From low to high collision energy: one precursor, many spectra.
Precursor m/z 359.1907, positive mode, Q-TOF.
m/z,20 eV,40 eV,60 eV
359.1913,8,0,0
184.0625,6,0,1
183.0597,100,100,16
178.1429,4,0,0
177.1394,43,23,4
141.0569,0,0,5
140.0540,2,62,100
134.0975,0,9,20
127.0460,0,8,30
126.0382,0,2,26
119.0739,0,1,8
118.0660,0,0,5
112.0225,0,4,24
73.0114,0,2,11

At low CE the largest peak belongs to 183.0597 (C8H11N2OS+); by high CE, 140.0540 (C7H10NS+) is largest.
ADDUCT: [M+H]+
FRAGMENTS: 183.0597 C8H11N2OS+, 177.1394 C11H17N2+, 140.0540 C7H10NS+, 134.0975 C9H12N+, 127.0460 C6H9NS+, 126.0382 C6H8NS+, 112.0225 C5H6NS+
FORMULA: C19H26N4OS
SMILES: c1(C)ccccc1N1CCN(C(=O)NCC(C)c2ncc(C)s2)CC1
